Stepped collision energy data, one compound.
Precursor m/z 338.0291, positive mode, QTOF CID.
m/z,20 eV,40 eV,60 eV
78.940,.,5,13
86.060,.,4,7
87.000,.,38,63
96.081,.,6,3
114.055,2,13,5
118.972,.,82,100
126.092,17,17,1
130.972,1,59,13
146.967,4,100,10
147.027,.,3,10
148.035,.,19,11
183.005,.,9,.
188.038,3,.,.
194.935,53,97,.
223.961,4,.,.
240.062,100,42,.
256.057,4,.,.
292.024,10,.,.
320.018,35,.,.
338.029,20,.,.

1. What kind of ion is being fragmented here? [M+H]+
2. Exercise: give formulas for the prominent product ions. 320.018 C12H15ClNO3S2+, 194.935 C5H4ClO2S2+, 130.972 C5H4ClS+, 126.092 C7H12NO+, 118.972 C4H4ClS+, 114.055 C5H8NO2+
3. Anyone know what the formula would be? C12H16ClNO4S2
4. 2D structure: CCC1C(C(=O)O)CCN1S(=O)(=O)c1cc(C)c(Cl)s1
